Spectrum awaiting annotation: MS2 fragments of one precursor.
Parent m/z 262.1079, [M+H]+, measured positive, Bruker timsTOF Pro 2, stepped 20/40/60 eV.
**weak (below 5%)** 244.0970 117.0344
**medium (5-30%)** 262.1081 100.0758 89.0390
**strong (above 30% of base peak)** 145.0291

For [M+H]+ the neutral molecule weighs 262.1079 - 1.0073 = 261.1006.
17 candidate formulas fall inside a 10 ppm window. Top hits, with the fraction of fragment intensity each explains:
C7H15N7O2S -0.7 ppm, 97%
C14H15NO4 +2.0 ppm, 100%
C8H16N5O3P +5.9 ppm, 97%
C7H12FN7O3 +7.9 ppm, 100%
Parsimony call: C14H15NO4 (+2.0 ppm, RDBE 8) beats C7H12FN7O3, which covers the fragments equally but needs more heteroatom kinds.
Taking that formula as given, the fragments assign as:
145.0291 C9H5O2+, loss of C5H11NO2
117.0344 C8H5O+, loss of C6H11NO3
100.0758 C5H10NO+, loss of C9H6O3
89.0390 C7H5+, loss of C7H11NO4
Likely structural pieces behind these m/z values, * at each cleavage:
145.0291 *C(=O)c1coc2ccccc12
117.0344 *c1coc2ccccc12
So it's O=C(c1coc2ccccc12)N1CC(O)CC1CO, which fits C14H15NO4.
Closely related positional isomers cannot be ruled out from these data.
